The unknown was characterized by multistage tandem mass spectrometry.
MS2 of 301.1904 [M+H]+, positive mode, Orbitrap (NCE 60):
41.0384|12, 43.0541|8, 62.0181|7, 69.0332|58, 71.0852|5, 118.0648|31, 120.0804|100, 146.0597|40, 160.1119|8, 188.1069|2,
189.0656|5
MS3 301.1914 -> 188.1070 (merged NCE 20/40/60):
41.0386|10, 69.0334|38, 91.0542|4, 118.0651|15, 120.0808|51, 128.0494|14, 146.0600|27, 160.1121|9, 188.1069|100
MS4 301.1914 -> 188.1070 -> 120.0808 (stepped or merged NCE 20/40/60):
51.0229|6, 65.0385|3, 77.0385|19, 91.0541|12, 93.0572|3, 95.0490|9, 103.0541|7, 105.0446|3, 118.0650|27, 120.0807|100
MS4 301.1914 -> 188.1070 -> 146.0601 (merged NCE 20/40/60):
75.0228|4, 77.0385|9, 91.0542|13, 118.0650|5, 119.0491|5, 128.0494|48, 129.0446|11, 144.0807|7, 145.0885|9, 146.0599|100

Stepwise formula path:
C18H25N2O2+ -(C6H11NO)-> C12H14NO+ -(C4H4O)-> C8H10N+
C18H25N2O2+ -(C6H11NO)-> C12H14NO+ -(C3H6)-> C9H8NO+
FORMULA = C18H24N2O2
NAME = 1-CYCLOPROPANECARBONYL-N-(3-METHYLBUTYL)-2,3-DIHYDRO-1H-INDOLE-4-CARBOXAMIDE
SMILES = CC(C)CCNC(=O)c1cccc2c1CCN2C(=O)C1CC1
